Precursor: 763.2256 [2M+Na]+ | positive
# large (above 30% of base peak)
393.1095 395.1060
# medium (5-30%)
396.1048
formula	C19H19ClN4O2
instrument	Bruker timsTOF Pro 2
collision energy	20 eV
ccs	254.8
